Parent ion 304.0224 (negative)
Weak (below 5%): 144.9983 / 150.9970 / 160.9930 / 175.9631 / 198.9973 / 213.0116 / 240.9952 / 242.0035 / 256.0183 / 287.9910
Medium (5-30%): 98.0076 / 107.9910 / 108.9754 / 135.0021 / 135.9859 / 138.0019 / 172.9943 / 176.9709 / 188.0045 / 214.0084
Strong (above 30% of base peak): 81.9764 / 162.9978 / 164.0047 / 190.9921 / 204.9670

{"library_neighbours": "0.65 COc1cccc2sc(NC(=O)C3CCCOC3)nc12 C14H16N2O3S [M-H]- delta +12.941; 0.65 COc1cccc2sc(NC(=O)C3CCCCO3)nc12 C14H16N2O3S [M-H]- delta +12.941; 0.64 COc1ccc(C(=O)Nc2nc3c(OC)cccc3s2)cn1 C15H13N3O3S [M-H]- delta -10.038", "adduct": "[M-H]-", "formula": "C13H11N3O2S2", "smiles": "COc1cccc2sc(NC(=O)c3csnc3C)nc12", "instrument": "Bruker timsTOF Pro 2", "collision_energy": "60 eV", "ccs": "168.1"}
